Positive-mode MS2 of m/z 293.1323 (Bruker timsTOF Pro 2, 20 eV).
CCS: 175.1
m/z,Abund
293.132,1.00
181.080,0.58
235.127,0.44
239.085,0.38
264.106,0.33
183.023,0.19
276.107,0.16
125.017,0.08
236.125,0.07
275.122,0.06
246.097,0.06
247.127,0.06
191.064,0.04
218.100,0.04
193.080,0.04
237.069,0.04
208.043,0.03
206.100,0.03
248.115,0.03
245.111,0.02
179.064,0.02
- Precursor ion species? [M+H]+
- Possible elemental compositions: C8H20N8S2 (-0.7 ppm), C15H20N2O2S (+1.6 ppm), C13H22FO4P (+3.6 ppm); 31 CHNOPSFCl formulas within 10 ppm
- Top-ranked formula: C15H20N2O2S
- Rings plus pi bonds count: 7
- Chemical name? N-(5-tert-butyl-2-cyanothiophen-3-yl)-2-(cyclopropylmethoxy)acetamide
- Inferred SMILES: C(C)(C)(C)c1cc(NC(=O)COCC2CC2)c(C#N)s1
